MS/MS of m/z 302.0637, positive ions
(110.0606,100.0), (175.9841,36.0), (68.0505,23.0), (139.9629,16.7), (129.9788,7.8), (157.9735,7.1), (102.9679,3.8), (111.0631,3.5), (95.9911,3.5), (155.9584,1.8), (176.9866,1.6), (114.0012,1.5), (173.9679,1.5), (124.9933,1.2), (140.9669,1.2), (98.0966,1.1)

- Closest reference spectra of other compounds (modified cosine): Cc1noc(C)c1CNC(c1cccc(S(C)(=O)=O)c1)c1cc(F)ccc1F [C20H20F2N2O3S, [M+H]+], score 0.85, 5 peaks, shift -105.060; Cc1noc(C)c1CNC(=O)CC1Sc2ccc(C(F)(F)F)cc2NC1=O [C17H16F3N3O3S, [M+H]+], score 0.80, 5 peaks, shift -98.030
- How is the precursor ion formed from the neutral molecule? [M+H]+
- Neutral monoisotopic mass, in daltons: 301.0555
- Possible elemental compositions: C11H12F5NOS (+1.5 ppm), C9H15ClF2N3O2P (+1.9 ppm), C11H15N3O3S2 (+3.1 ppm), C16H9F2NO3 (+4.6 ppm); 49 CHNOPSFCl formulas within 10 ppm
- Composition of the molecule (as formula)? C11H15N3O3S2
- Elucidated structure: Cc1noc(C)c1CNCc1ccsc1S(N)(=O)=O
- Compound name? 3-({[(3,5-dimethyl-1,2-oxazol-4-yl)methyl]amino}methyl)thiophene-2-sulfonamide
- Instrument: Bruker timsTOF Pro 2
- Collision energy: 40 eV
- Collision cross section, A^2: 166.2
